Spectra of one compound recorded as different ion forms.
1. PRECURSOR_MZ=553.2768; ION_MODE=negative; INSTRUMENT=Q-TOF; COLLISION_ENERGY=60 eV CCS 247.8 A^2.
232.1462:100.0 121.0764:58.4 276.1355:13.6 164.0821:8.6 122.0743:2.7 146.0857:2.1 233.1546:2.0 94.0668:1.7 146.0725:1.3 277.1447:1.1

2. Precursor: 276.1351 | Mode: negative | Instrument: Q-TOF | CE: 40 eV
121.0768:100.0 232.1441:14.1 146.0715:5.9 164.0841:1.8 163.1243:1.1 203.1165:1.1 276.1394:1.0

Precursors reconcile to 277.1420 from 553.2768 as [2M-H]-, 277.1424 from 276.1351 as [M-H]-.
1. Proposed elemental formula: C14H19N3O3
2. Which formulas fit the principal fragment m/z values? from the [M-H]- precursor, 232.1441 C13H18N3O-; 146.0715 C8H8N3-; 121.0768 C7H9N2-
3. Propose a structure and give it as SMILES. Cc1nc(C)c(C(=O)N2CC(C)C(C(=O)O)C2)nc1C
